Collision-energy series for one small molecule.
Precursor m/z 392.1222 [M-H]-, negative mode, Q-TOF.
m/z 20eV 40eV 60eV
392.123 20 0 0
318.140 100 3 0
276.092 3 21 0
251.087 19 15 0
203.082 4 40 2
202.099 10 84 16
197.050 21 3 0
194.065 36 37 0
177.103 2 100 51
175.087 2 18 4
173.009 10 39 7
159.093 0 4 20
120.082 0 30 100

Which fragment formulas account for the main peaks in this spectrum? 251.087 C12H15N2O2S-; 203.082 C11H11N2O2-; 177.103 C10H13N2O-; 175.087 C10H11N2O-; 159.093 C10H11N2-; 120.082 C8H10N-
Empirical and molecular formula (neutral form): C17H23N5O2S2
Any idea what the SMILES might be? Cc1cccc(NC(=O)CNC(=O)CSc2nnc(NC(C)C)s2)c1C
